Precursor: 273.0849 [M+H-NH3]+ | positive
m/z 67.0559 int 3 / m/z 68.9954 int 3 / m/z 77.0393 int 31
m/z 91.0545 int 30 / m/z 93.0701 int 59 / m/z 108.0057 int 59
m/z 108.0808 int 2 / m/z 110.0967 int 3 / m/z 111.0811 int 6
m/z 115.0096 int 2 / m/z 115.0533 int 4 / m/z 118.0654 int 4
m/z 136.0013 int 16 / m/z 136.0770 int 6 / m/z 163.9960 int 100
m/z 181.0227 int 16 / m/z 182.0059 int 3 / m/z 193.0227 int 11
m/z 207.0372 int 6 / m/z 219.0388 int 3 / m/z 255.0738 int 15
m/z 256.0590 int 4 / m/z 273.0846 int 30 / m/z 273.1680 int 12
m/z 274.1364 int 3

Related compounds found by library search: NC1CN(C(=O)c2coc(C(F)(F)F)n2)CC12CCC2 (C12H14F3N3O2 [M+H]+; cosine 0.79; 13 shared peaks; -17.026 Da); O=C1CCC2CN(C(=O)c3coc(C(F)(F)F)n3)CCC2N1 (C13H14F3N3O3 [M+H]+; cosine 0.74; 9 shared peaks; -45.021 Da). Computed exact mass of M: 289.1038. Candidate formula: C12H14F3N3O2. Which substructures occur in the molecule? amide; primary amine; trifluoromethyl. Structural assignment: NC1CC(NC(=O)c2coc(C(F)(F)F)n2)C12CCC2. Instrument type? Bruker timsTOF Pro 2. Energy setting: 20/40/60 eV combined. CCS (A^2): 159.4.
